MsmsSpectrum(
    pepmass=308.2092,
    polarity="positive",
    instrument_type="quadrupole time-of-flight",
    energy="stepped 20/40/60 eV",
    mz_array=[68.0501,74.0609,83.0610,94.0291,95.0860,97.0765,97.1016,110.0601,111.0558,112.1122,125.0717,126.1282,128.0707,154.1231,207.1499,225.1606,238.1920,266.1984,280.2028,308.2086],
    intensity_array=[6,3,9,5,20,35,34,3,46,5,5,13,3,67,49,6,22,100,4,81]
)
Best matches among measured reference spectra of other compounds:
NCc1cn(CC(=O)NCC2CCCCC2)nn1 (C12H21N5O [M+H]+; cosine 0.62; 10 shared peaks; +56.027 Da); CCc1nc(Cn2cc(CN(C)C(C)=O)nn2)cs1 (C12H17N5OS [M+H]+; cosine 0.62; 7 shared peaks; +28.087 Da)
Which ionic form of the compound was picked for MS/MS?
[M+H]+
Give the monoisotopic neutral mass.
307.2008
So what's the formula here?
C15H25N5O2
Which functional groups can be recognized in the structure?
amide
Enter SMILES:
CC(=O)N(C)Cc1cn(CC(=O)NC2CCC(C)CC2)nn1
